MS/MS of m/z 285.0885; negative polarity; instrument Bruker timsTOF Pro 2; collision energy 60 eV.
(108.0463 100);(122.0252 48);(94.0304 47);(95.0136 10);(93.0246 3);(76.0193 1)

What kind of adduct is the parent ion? [M-H]-
Formula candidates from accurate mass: C15H14N2O4 (+1.5 ppm), C6H13F3N8S (+7.6 ppm), C15H14F4O (-8.0 ppm); 40 CHNOPSFCl formulas within 10 ppm
Neutral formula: C15H14N2O4
Precursor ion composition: C15H13N2O4-
Assigned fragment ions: 122.0252 C6H4NO2-; 108.0463 C6H6NO-; 94.0304 C5H4NO-
Structure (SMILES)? Cc1cc(=O)[nH]cc1C(=O)Nc1ccc2c(c1)OCCO2
